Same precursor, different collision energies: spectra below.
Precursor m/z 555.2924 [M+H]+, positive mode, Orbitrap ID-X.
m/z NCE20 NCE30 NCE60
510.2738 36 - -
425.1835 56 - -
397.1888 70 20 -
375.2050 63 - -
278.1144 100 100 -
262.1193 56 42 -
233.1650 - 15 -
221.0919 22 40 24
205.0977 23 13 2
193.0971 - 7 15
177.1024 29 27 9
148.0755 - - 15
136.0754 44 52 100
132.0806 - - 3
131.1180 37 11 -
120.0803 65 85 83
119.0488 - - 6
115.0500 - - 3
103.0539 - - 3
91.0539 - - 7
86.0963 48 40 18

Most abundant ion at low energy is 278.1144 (C13H16N3O4+); at high energy it is 136.0754 (C8H10NO+).
{"fragments": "425.1835 C22H25N4O5+; 397.1888 C21H25N4O4+; 278.1144 C13H16N3O4+; 262.1193 C13H16N3O3+; 233.1650 C14H21N2O+; 221.0919 C11H13N2O3+; 205.0977 C11H13N2O2+; 193.0971 C10H13N2O2+", "formula": "C28H38N6O6", "name": "Leu-Enkephalin amide", "smiles": "CC(C)CC(NC(=O)C(Cc1ccccc1)NC(=O)CNC(=O)CNC(=O)C(N)Cc1ccc(O)cc1)C(N)=O"}
